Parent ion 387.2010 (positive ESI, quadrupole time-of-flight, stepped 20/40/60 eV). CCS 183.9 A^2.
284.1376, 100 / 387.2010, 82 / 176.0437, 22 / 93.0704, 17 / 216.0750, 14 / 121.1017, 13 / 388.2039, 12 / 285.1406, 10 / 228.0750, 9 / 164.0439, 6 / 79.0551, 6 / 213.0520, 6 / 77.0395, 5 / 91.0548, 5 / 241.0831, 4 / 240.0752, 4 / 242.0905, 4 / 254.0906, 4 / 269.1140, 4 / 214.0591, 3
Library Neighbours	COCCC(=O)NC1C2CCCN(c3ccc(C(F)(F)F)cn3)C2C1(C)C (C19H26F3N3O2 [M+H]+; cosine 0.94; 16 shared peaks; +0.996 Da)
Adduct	[M+H]+
Neutral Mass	386.1930
Formula	C18H25F3N4O2
Fragments	284.1376 C14H17F3N3+, 176.0437 C6H5F3N3+, 93.0704 C7H9+
Smiles	C1(NC(=O)CCOC)C2CCCN(c3nccc(C(F)(F)F)n3)C2C1(C)C
